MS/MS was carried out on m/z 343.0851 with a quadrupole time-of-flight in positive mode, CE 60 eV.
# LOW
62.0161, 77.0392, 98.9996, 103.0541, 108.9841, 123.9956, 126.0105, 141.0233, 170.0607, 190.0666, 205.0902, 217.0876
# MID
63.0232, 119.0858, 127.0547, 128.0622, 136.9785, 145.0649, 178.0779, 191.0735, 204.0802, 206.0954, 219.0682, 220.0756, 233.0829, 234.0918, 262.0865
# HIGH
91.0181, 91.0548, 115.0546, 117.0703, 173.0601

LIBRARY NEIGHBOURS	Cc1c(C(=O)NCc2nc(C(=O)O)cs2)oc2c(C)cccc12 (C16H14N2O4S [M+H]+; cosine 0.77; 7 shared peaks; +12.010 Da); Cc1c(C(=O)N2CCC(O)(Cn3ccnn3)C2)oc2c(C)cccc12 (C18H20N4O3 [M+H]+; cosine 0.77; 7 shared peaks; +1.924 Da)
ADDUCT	[M+H]+
FORMULA	C18H15ClN2O3
FRAGMENTS	262.0865 C17H12NO2+, 234.0918 C16H12NO+, 173.0601 C11H9O2+, 145.0649 C10H9O+, 136.9785 C7H2ClO+, 128.0622 C10H8+, 117.0703 C9H9+, 115.0546 C9H7+
NAME	N-(5-carbamoyl-2-chlorophenyl)-3,7-dimethyl-1-benzofuran-2-carboxamide
SMILES	Cc1c(C(=O)Nc2cc(C(N)=O)ccc2Cl)oc2c(C)cccc12
